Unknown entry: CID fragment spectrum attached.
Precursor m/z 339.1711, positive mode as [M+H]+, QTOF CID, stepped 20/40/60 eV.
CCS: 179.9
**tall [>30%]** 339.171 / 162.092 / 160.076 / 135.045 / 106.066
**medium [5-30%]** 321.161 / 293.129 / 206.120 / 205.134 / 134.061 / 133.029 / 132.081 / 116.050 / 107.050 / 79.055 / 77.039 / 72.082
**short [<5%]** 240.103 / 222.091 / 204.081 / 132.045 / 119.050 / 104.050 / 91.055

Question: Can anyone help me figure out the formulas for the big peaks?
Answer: 162.092 C10H12NO+, 135.045 C8H7O2+, 106.066 C7H8N+
Question: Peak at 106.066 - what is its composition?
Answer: C7H8N+
Question: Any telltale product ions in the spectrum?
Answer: 77.039 = phenyl
Question: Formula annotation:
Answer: C20H22N2O3
Question: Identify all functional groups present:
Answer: carboxylic acid, lactam, tertiary amine, benzene ring
Question: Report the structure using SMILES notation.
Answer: CCN(Cc1ccccc1C(=O)O)C1CCN(c2ccccc2)C1=O
